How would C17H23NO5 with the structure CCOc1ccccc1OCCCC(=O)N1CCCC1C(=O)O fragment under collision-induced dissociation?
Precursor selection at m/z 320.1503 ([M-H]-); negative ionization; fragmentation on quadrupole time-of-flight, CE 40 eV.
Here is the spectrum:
137.061 : 0.065
114.056 : 1.000
109.029 : 0.330
108.021 : 0.206
